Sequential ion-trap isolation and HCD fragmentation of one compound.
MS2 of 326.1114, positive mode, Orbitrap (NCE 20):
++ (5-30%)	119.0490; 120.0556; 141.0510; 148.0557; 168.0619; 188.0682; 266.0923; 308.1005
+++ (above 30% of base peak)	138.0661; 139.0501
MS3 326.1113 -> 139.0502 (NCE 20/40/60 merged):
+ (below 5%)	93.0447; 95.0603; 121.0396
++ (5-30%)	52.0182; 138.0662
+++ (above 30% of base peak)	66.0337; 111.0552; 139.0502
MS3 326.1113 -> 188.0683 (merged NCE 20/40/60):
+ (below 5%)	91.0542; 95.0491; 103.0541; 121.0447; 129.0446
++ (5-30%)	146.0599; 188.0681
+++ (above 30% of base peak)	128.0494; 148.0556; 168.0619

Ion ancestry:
C15H15F3N3O2+ -(C6H6N2O2)-> C9H9F3N+
{"adduct": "[M+H]+", "formula": "C15H14F3N3O2", "smiles": "FC(F)(F)c1ccccc1C(CO)NC(=O)c1cnc(C)cn1"}
